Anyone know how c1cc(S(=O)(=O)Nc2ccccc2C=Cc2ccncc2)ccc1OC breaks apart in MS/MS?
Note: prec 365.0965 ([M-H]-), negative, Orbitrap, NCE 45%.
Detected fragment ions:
63.9621 4
79.9570 10
90.0346 2
92.0264 8
93.0342 3
108.0213 95
155.9883 54
171.0118 31
183.0685 2
193.0765 7
194.0606 16
208.0762 16
259.0994 5
285.1024 16
286.1102 100
365.0954 11
